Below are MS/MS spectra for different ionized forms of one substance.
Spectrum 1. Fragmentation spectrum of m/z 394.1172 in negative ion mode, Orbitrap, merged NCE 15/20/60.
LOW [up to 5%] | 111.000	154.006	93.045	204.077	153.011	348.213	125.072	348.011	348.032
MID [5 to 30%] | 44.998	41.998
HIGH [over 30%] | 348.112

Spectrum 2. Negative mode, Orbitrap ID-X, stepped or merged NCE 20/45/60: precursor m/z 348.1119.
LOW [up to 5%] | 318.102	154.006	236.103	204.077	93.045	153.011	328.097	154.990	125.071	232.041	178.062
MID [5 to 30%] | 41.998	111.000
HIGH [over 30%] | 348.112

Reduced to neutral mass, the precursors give 349.1190 from 394.1172 as [M+HCOO]-, 349.1192 from 348.1119 as [M-H]-.
FORMULA: C17H20ClN3O3
FRAGMENTS: from the [M-H]- precursor, 318.102 C16H17ClN3O2-, 236.103 C11H14N3O3-, 154.006 C7H5ClNO-, 111.000 C6H4Cl-, 41.998 CNO-
SMILES: COCCn1cc(C2OCCC2NC(=O)c2ccc(Cl)cc2)cn1
